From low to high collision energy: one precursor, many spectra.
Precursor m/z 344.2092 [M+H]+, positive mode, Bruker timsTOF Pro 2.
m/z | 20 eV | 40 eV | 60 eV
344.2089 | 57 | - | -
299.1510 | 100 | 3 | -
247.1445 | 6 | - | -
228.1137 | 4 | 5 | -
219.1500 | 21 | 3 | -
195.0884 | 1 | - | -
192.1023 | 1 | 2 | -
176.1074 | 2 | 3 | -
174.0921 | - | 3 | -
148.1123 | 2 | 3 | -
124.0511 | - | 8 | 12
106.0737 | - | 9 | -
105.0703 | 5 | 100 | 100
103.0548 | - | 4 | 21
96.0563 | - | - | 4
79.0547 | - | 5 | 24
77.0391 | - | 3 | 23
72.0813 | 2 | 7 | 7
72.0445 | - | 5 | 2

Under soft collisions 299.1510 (C16H19N4O2+) leads; under hard collisions 105.0703 (C8H9+) leads.
Which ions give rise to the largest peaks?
299.1510 C16H19N4O2+; 219.1500 C13H19N2O+; 124.0511 C5H6N3O+; 105.0703 C8H9+; 103.0548 C8H7+; 79.0547 C6H7+; 77.0391 C6H5+
Deduce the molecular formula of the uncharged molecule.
C18H25N5O2
Which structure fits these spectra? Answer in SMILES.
CN(C)CCN(CCc1ccccc1)C(=O)C(=O)Nc1ccn(C)n1
